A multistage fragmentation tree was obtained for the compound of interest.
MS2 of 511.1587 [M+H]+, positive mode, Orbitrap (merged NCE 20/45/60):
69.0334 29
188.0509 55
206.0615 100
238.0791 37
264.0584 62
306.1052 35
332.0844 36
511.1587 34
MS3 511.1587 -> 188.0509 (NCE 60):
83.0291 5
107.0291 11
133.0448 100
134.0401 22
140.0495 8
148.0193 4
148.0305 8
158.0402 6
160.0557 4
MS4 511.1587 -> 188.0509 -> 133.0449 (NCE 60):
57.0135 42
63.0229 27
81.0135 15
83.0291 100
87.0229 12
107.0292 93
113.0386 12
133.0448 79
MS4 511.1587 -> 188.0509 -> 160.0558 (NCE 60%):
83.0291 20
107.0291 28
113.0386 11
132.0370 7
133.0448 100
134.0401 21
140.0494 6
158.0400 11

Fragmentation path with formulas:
C26H22F3N4O4+ -(C15H15F2N3O3)-> C11H7FNO+ -(C2HNO)-> C9H6F+
C26H22F3N4O4+ -(C15H15F2N3O3)-> C11H7FNO+ -(CO)-> C10H7FN+
Which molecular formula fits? C26H21F3N4O4
Give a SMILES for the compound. O=C(Nc1cc(Oc2cc(F)c(NC(=O)C3(C(=O)Nc4ccc(F)cc4)CC3)cc2F)ccn1)C1CC1
Structure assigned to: Altiratinib
